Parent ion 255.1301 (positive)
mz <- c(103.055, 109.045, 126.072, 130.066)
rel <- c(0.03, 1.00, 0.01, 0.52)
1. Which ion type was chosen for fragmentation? [M+H]+
2. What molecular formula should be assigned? C16H15FN2
3. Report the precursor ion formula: C16H16FN2+
4. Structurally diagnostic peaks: 109.045 = fluorobenzyl
5. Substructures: secondary amine; nitrile; benzene ring; aryl fluoride
6. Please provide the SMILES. CC(NCc1ccc(F)cc1)c1ccc(C#N)cc1
7. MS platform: Bruker timsTOF Pro 2
8. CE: 20 eV
